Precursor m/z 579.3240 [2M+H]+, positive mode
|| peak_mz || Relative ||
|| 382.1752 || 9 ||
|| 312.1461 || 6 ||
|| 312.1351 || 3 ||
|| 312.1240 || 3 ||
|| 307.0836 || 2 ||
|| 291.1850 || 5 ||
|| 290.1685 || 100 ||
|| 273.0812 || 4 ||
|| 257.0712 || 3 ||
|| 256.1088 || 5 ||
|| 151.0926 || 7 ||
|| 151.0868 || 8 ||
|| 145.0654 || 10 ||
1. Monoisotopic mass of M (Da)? 289.1590
2. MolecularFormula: C16H20FN3O
3. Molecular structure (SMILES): CC(C)Cc1cc(C(=O)NCCc2ccc(F)cc2)[nH]n1
4. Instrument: Bruker timsTOF Pro 2
5. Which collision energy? stepped 20/40/60 eV
6. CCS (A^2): 238.2
